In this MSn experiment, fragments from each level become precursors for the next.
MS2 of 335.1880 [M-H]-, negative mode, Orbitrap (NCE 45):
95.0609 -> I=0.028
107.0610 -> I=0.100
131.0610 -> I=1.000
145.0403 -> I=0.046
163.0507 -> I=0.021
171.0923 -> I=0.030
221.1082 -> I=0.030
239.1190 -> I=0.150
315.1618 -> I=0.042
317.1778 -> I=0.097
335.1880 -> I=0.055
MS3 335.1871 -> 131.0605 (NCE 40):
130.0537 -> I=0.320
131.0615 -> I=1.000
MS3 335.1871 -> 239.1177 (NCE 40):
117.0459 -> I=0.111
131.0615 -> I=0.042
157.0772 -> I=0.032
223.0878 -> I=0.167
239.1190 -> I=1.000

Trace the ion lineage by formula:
C20H23N4O- -(C12H16N2O)-> C8H7N2-
C20H23N4O- -(C5H8N2)-> C15H15N2O-
Formula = C20H24N4O
Smiles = Cc1c(C2Nc3ccccc3NC3=C2C(=O)CC(C)(C)C3)cnn1C
